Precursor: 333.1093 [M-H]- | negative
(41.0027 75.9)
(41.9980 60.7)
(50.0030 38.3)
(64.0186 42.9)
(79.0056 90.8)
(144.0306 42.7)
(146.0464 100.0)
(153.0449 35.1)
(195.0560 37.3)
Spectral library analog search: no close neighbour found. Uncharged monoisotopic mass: 334.1178. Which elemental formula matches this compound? C17H14N6O2. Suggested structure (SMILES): c1(C(=O)NCc2nnc3ccc(OC)nn23)ccc2ncccc2c1. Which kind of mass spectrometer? Orbitrap ID-X. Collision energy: NCE 60%.
